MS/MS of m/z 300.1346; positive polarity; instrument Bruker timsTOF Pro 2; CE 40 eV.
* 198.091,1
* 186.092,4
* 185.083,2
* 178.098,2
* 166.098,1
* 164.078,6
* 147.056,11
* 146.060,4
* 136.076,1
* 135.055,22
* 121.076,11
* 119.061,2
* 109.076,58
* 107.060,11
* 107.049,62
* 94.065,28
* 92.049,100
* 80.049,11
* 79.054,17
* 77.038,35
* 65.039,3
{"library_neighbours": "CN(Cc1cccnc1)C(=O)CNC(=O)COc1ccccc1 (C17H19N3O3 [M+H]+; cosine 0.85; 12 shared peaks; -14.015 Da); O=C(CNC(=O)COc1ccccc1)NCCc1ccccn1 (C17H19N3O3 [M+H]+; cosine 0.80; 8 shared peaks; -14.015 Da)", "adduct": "[M+H]+", "neutral_mass": "299.1270", "formula": "C16H17N3O3", "smiles": "c1(OCC(=O)NCC(=O)NCc2cccnc2)ccccc1"}
